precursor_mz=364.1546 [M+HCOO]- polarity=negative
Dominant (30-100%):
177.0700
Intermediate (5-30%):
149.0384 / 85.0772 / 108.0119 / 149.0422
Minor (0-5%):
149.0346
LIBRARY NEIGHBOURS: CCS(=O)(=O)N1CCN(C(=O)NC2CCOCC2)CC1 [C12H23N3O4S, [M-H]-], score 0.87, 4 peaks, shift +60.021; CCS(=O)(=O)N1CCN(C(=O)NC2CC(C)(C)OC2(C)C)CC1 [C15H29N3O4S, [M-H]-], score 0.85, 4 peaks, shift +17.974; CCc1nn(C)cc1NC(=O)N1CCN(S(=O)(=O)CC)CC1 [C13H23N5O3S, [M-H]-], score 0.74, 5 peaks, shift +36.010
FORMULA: C13H25N3O4S
PRECURSOR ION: C14H26N3O6S-
FRAGMENTS: 177.0700 C6H13N2O2S-; 149.0384 C4H9N2O2S-; 85.0772 C4H9N2-
SMILES: CCS(=O)(=O)N1CCN(C(=O)NC2CCCOCC2)CC1
NAME: 4-(ethanesulfonyl)-N-(oxepan-4-yl)piperazine-1-carboxamide
INSTRUMENT: Bruker timsTOF Pro 2
COLLISION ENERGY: 40 eV
CCS: 185.2
